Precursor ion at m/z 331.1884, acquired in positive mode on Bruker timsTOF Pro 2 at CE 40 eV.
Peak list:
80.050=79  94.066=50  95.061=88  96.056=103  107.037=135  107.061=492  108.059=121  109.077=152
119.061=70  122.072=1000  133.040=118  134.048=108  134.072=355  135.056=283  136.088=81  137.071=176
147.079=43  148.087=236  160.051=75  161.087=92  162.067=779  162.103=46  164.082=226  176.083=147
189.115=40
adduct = [M+H]+
formula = C16H22N6O2
smiles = Cc1c(C(=O)N2CCOCC2CC2CC2)nnn1-c1cnn(C)c1
